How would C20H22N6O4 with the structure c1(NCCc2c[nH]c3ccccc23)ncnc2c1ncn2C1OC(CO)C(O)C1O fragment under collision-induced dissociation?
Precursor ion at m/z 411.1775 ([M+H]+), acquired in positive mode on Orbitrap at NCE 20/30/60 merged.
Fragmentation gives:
intense: [136.0617, 144.0807, 279.1355]
moderate: [148.0618, 411.1779]
faint: [117.0698]
